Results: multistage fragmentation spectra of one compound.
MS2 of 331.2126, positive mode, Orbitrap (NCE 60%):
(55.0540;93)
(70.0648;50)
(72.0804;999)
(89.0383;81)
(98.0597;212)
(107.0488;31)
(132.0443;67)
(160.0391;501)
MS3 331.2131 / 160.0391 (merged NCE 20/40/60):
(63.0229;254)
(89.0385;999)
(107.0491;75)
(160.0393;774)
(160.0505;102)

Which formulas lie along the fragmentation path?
C18H27N4O2+, minus C9H21N3 gives C9H6NO2+
Adduct	[M+H]+
Formula	C18H26N4O2
Smiles	CN1CCN(C(=O)c2ccc(CNC(=O)N3CCCC3)cc2)CC1
